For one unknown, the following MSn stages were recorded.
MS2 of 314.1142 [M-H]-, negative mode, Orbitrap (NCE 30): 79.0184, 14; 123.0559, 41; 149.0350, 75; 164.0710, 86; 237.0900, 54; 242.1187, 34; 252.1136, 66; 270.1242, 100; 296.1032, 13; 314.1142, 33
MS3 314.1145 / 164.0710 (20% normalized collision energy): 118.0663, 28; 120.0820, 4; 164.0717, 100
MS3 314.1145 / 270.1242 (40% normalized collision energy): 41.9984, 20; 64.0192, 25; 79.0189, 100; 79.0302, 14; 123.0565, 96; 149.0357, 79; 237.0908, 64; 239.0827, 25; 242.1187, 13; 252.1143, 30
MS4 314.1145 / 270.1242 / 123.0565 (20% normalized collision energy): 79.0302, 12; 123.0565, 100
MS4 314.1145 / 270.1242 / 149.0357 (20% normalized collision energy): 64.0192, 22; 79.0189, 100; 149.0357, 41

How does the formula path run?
C16H16N3O4-, minus C7H6N2O2 gives C9H10NO2-
C16H16N3O4-, minus CO2 gives C15H16N3O2-, minus C9H9NO gives C6H7N2O-
C16H16N3O4-, minus CO2 gives C15H16N3O2-, minus C8H11N gives C7H5N2O2-
Formula: C16H17N3O4
Smiles: Cc1n[nH]c(=O)c(C(=O)N(C)Cc2ccc(C(=O)O)cc2)c1C
